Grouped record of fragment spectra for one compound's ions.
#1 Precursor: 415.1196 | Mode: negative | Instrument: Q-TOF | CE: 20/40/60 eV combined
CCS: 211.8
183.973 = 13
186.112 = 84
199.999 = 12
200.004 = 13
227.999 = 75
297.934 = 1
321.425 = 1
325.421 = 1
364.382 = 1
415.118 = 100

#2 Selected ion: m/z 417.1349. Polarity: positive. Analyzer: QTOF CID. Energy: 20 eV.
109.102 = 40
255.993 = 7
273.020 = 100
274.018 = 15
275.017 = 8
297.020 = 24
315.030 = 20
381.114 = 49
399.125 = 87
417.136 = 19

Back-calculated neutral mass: 416.1269 from 415.1196 as [M-H]-, 416.1276 from 417.1349 as [M+H]+.
{"formula": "C19H26Cl2N2O4", "fragments": "from the [M-H]- precursor, 227.999 C10H8Cl2NO-, 200.004 C9H8Cl2N-, 186.112 C9H16NO3-, 183.973 C8H4Cl2N-", "smiles": "CC(C)(C)C(O)CC(CO)NC(=O)C1CCN(c2ccc(Cl)c(Cl)c2)C1=O", "name": "1-(3,4-dichlorophenyl)-N-(1,4-dihydroxy-5,5-dimethylhexan-2-yl)-2-oxopyrrolidine-3-carboxamide"}
